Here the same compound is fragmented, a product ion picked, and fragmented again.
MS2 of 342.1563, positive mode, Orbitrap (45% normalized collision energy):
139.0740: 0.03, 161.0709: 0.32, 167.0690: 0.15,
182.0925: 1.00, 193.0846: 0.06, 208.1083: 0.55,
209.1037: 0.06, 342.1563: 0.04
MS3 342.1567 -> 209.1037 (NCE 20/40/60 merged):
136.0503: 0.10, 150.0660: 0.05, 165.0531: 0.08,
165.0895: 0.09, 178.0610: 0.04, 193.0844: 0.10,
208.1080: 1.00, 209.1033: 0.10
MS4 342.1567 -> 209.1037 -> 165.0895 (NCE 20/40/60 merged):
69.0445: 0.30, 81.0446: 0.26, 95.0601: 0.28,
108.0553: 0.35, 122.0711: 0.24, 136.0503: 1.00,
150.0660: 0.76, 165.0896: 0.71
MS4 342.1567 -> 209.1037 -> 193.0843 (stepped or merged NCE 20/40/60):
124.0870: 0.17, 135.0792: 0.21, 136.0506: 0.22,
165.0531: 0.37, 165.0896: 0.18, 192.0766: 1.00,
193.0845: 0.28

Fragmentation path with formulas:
C17H20N5O3+ -(C8H7NO)-> C9H13N4O2+ -(CH2NO)-> C8H11N3O+
C17H20N5O3+ -(C8H7NO)-> C9H13N4O2+ -(H2N)-> C9H11N3O2+
Q: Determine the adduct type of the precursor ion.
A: [M+H]+
Q: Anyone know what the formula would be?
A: C17H19N5O3
Q: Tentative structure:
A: COc1cc(OC)nc(N2CCN(c3nc4ccccc4o3)CC2)n1
